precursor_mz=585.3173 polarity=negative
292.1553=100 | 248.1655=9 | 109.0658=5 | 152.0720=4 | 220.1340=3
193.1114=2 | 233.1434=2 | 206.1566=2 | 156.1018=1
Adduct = [2M-H]-
Formula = C16H23NO4
Groups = carboxylic acid; amide; piperidine; furan
Smiles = CC(C)c1occc1C(=O)N1CCC(CCC(=O)O)CC1
Instrument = Bruker timsTOF Pro 2
Collision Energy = 60 eV
Ccs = 246.8
